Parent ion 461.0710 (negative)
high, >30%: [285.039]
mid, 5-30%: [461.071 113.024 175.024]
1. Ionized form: [M-H]-
2. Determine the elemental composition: C21H18O12
3. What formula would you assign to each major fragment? 285.039 C15H9O6-; 175.024 C6H7O6-; 113.024 C5H5O3-
4. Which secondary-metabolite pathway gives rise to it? Shikimates and Phenylpropanoids; Flavonoids; Flavones
5. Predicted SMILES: O=C(O)C1OC(Oc2cc3oc(-c4ccc(O)cc4)cc(=O)c3c(O)c2O)C(O)C(O)C1O
6. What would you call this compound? Scutellarin
7. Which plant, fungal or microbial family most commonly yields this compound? Lamiaceae
8. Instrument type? Orbitrap ID-X
9. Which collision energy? NCE 15
